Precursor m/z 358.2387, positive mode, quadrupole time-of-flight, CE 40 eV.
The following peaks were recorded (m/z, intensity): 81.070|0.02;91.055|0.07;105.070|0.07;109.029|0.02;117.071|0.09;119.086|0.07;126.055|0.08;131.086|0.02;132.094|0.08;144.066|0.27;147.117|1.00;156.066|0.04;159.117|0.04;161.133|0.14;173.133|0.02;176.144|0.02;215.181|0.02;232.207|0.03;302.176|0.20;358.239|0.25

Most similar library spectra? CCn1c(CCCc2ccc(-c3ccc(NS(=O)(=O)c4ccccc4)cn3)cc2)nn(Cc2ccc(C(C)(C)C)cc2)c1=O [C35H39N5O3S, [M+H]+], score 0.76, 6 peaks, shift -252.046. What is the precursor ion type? [M+H]+. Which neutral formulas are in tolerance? C13H33FN5O3P (+2.6 ppm), C22H31NO3 (+2.9 ppm), C20H33F2NS (+3.5 ppm), C17H31F4NO2 (+6.5 ppm); 20 CHNOPSFCl formulas within 10 ppm. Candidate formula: C22H31NO3. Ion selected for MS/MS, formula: C22H32NO3+. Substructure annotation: lactone, amide, benzene ring, pyrrolidine. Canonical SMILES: CC(C)(C)c1ccc(CC2(C)CCCN2C(=O)CC2COC(=O)C2)cc1. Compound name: 4-(2-{2-[(4-tert-butylphenyl)methyl]-2-methylpyrrolidin-1-yl}-2-oxoethyl)oxolan-2-one.
